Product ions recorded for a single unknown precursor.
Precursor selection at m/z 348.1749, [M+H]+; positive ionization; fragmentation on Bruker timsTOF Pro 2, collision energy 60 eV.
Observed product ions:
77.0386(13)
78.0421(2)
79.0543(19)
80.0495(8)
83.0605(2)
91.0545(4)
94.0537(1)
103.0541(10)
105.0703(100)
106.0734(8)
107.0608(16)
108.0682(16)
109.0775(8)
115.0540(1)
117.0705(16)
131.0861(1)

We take [M+H]+, so the intact neutral weighs 348.1749 - 1.0073 = 347.1676 Da.
Candidates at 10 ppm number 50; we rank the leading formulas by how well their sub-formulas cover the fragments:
C15H26FN3O3S -0.8 ppm, 100%
C18H25N3O2S +2.5 ppm, 100%
C10H21N9O5 +3.0 ppm, 100%
C15H23F2N3O4 +5.6 ppm, 100%
Fragments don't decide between C18H25N3O2S and C10H21N9O5 here. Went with C18H25N3O2S (+2.5 ppm, RDBE 8).
Main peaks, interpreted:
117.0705 C9H9+, loss of C9H17N3O2S
109.0775 C6H9N2+, loss of C12H17NO2S
108.0682 C6H8N2+, loss of C12H18NO2S
107.0608 C6H7N2+, loss of C12H19NO2S
105.0703 C8H9+, loss of C10H17N3O2S
103.0541 C8H7+, loss of C10H19N3O2S
80.0495 C5H6N+, loss of C13H20N2O2S
79.0543 C6H7+, loss of C12H19N3O2S
77.0386 C6H5+, loss of C12H21N3O2S; phenyl
Structural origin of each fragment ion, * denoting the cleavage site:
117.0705 *CCc1ccc(C)cc1
109.0775 *CC(*)c1cnn(C)c1
108.0682 *CC(*)c1cnn(C)c1
107.0608 *CC(*)c1cnn(C)c1
Taken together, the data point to N1(CCCc2ccc(C)cc2)CCS(=O)(=O)CC1c1cnn(C)c1 (C18H25N3O2S).
